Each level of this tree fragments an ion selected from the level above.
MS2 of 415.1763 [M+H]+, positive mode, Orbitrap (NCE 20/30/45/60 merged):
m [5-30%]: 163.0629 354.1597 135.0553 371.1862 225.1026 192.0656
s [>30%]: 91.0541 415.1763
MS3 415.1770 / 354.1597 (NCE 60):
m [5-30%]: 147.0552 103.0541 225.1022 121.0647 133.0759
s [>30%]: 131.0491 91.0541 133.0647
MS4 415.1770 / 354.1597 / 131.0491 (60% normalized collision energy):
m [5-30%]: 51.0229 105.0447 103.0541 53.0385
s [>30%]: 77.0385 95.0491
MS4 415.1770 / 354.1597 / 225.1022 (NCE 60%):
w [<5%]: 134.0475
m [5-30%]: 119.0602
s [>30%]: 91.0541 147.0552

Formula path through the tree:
C24H23N4O3+, minus CH3NO2 gives C23H20N3O+, minus C14H13N3 gives C9H7O+
Empirical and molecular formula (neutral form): C24H22N4O3
Write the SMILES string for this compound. N(C(=O)c1ccc(C(C)NC(=O)OCc2ccccc2)cc1)c1ccnc2[nH]ccc12
